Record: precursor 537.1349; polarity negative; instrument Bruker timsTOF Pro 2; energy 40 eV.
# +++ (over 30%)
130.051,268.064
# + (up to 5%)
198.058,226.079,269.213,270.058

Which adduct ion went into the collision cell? [2M-H]-
What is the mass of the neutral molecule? 269.0722
Which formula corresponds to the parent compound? C12H15NO4S
For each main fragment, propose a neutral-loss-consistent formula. 268.064 C12H14NO4S-, 130.051 C5H8NO3-
Canonical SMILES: O=C(O)C1CN(C(=O)CCc2cccs2)CCO1
